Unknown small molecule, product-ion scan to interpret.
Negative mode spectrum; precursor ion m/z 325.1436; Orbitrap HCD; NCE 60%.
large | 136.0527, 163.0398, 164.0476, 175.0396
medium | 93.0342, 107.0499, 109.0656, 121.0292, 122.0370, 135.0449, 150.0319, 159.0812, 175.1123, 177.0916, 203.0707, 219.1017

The [M-H]- assignment implies a neutral mass of 325.1436 + 1.0073 = 326.1509 Da.
The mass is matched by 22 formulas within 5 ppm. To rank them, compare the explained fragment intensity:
C14H23N4O3P +0.3 ppm, 100%
C13H19FN6O3 +1.9 ppm, 100%
C20H22O4 -2.9 ppm, 100%
Tie-break: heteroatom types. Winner C20H22O4 (-2.9 ppm, RDBE 10); runner-up C14H23N4O3P needs more element kinds.
Product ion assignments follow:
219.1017 C13H15O3-, loss of C7H6O
175.0396 C10H7O3-, loss of C10H14O
164.0476 C9H8O3-, loss of C11H13O
163.0398 C9H7O3-, loss of C11H14O
136.0527 C8H8O2-, loss of C12H13O2
Cleaved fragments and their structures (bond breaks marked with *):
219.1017 *CC(=O)c1ccc(O)c(CC=C(C)C)c1O
175.0396 *CCC(=O)c1ccc(O)c(C*)c1O
Compound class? Phenylpropanoids and polyketides > Linear 1,3-diarylpropanoids > Chalcones and dihydrochalcones
Output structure CC(C)=CCc1c(O)ccc(C(=O)CCc2ccc(O)cc2)c1O, formula C20H22O4.
